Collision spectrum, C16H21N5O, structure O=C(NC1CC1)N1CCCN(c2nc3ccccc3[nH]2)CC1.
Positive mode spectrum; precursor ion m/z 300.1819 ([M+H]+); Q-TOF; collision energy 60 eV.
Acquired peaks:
large, >30%: [146.0720 [C8H8N3+] 119.0609 [C7H7N2+] 160.0876 [C9H10N3+] 132.0687 133.0672 118.0533 [C7H6N2+]]
medium, 5-30%: [134.0715 [C7H8N3+] 158.0717 [C9H8N3+]]
